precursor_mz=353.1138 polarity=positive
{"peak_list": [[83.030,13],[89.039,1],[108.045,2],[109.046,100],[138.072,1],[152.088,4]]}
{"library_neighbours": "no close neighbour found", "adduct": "[M+H]+", "formula": "C17H18F2N2O2S", "name": "1-(3-fluorobenzenesulfonyl)-4-[(2-fluorophenyl)methyl]piperazine", "smiles": "O=S(=O)(c1cccc(F)c1)N1CCN(Cc2ccccc2F)CC1", "instrument": "Bruker timsTOF Pro 2", "collision_energy": "60 eV", "ccs": "178.7"}
